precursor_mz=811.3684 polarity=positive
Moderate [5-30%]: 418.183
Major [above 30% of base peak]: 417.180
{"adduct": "[2M+Na]+", "neutral_mass": "394.1893", "formula": "C23H26N2O4", "precursor_ion": "C46H52N4NaO8+", "instrument": "Bruker timsTOF Pro 2", "collision_energy": "40 eV", "ccs": "277.5"}
